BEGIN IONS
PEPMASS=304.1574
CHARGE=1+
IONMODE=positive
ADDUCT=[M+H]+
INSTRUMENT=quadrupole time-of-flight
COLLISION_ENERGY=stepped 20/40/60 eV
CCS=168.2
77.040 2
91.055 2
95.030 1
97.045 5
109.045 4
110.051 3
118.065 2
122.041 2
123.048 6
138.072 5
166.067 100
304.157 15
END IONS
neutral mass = 303.1495
candidate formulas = C17H22ClN3 (-0.3 ppm), C15H18FN5O (+1.9 ppm), C13H23FN3O2P (-3.5 ppm), C15H21N5S (-5.4 ppm), C10H18F5N5 (+6.2 ppm); 22 CHNOPSFCl formulas within 10 ppm
formula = C15H18FN5O
precursor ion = C15H19FN5O+
fragments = 166.067 C9H9FNO+, 138.072 C8H9FN+, 123.048 C7H6FN+
rdbe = 9
smiles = Cc1nnc(NC(=O)c2ccc(N(C)C)cc2F)n1C1CC1
